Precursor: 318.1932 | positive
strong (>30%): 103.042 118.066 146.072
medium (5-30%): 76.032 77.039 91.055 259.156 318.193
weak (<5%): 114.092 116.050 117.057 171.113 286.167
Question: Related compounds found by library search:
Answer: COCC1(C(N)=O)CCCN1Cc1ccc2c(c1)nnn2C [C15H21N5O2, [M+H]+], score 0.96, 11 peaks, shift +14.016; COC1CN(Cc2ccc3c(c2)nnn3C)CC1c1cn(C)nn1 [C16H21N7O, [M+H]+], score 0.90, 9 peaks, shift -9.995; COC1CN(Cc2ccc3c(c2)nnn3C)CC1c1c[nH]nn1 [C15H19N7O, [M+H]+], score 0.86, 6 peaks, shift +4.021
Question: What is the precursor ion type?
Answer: [M+H]+
Question: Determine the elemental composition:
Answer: C16H23N5O2
Question: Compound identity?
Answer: 2-(methoxymethyl)-N-methyl-1-[(1-methyl-1H-1,2,3-benzotriazol-5-yl)methyl]pyrrolidine-2-carboxamide
Question: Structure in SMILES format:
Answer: CNC(=O)C1(COC)CCCN1Cc1ccc2c(c1)nnn2C
Question: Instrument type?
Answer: Bruker timsTOF Pro 2
Question: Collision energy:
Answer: stepped 20/40/60 eV
Question: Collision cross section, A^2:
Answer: 178.9
